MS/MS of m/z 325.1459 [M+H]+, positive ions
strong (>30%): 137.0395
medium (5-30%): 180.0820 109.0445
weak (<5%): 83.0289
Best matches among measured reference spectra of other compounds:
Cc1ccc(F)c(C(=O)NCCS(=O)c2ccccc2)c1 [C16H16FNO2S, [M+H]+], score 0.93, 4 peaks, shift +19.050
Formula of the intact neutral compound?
C18H17FN4O
Which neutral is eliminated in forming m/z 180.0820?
C8H7N3
Give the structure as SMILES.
Cc1cccc(C(=O)NCCn2cc(-c3ccccc3)nn2)c1F
Which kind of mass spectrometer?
Orbitrap ID-X
CE:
NCE 60
